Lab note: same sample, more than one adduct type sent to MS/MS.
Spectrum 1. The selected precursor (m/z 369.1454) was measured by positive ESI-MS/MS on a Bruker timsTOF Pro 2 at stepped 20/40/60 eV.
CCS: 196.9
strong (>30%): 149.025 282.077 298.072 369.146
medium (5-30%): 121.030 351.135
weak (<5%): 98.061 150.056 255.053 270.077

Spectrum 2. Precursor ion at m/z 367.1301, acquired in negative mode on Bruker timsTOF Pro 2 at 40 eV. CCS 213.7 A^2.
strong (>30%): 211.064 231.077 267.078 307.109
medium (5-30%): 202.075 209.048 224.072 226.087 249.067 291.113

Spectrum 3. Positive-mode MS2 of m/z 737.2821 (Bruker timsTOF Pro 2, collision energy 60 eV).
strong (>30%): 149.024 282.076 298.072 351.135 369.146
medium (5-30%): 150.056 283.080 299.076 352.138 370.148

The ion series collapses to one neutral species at 368.1381 from 369.1454 as [M+H]+; 368.1374 from 367.1301 as [M-H]-; 368.1374 from 737.2821 as [2M+H]+.
What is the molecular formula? C20H20N2O5
Give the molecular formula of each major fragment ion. from the [M-H]- precursor, 307.109 C18H15N2O3-, 291.113 C18H15N2O2-, 267.078 C15H11N2O3-, 231.077 C12H11N2O3-, 226.087 C14H12NO2-
Translate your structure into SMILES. COc1ccc(C(=O)N2CCCC2)cc1NC(=O)c1ccc(C(=O)O)cc1
